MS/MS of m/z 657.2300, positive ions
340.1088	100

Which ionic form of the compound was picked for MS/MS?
[2M+Na]+
Which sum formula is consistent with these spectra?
C16H19N3O2S
What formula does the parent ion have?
C32H38N6NaO4S2+
Count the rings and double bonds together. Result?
9
MS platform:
Bruker timsTOF Pro 2
CE:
20/40/60 eV combined
CCS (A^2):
240.5
